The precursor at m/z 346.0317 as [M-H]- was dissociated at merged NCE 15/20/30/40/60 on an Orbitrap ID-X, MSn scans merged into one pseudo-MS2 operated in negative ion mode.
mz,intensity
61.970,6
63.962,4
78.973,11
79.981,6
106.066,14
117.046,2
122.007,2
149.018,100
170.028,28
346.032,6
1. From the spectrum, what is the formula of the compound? C15H13N3O3S2
2. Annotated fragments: 170.028 C7H8NO2S-; 149.018 C7H5N2S-; 79.981 H2NO2S-; 78.973 HNO2S-; 61.970 NOS-
3. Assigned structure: Cc1ccc(S(=O)(=O)NC(=O)Nc2nc3ccccc3s2)cc1
